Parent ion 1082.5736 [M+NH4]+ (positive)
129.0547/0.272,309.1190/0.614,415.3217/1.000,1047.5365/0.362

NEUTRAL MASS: 1064.5403
FORMULA: C51H84O23
NP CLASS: Terpenoids; Steroids
GROUPS: alcohol, glycoside, steroid-type tetracycle
SMILES: C12(C)CCC(OC3OC(CO)C(OC4OC(CO)C(O)C(O)C4O)C(O)C3OC3OC(C)C(O)C(O)C3O)CC1=CCC1C2CCC2(C)C1CC1OC(O)(CCC(C)COC3OC(CO)C(O)C(O)C3O)C(C)C12
NAME: Protodeltonin
REPORTED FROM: Balanites aegyptiaca, Trigonella foenum-graecum, Dioscorea sinoparviflora and others
INSTRUMENT: Orbitrap ID-X
COLLISION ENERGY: NCE 15%
